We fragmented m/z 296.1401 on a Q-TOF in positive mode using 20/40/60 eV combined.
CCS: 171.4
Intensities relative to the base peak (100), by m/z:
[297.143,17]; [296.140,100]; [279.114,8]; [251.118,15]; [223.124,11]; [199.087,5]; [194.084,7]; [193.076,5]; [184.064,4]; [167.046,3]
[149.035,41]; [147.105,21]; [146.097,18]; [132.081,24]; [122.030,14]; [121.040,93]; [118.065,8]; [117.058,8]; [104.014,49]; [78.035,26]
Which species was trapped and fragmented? [M+H]+. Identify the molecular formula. C17H17N3O2. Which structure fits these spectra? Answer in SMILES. n1c(C(N)=O)cccc1C(=O)N1CCc2cccc(CC)c21.
